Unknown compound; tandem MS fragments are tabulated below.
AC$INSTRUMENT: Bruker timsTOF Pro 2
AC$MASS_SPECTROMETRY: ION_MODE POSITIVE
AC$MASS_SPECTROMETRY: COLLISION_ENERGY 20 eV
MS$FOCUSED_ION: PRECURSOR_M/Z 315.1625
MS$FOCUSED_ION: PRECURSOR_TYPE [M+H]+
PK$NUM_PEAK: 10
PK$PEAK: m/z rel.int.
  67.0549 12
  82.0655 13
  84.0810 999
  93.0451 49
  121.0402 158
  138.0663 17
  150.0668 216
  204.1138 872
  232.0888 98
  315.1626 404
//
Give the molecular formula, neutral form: C17H19FN4O
Write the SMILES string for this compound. Cc1cnc(C(=O)N2CCC(Nc3ccc(F)cc3)CC2)cn1
